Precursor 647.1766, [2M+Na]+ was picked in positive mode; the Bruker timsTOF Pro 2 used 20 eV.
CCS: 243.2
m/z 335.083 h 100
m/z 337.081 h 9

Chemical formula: C17H16N2O2S
